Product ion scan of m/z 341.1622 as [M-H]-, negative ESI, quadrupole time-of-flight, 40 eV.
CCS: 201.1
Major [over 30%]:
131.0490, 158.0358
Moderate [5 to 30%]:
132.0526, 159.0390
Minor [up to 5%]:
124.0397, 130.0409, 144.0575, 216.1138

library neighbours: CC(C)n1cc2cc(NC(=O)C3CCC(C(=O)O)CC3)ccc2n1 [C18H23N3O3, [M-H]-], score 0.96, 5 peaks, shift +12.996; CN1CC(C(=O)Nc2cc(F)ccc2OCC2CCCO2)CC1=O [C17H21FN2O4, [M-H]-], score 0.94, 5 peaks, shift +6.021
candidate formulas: C18H22N4O3 (+0.8 ppm), C12H28Cl2N6O (-2.0 ppm), C14H30O7S (-5.1 ppm), C14H28ClFN2O4 (-7.9 ppm); 49 CHNOPSFCl formulas within 10 ppm
formula: C18H22N4O3
precursor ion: C18H21N4O3-
fragments: 158.0358 C8H4N3O-; 124.0397 C6H6NO2-
smiles: CC(C)(C)c1nc(-c2ccc(NC(=O)CNC(=O)C3CC3)cc2)no1
name: N-[4-(5-tert-butyl-1,2,4-oxadiazol-3-yl)phenyl]-2-(cyclopropylformamido)acetamide
